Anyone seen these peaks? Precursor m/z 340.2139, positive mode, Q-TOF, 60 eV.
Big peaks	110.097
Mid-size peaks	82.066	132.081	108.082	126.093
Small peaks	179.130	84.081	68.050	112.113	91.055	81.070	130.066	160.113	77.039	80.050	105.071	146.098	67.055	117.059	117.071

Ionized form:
[M+H]+
Deduce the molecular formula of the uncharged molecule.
C19H25N5O
Annotated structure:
CC(C(=O)N1CCc2ccccc2C1)N1CCCC1Cn1cncn1
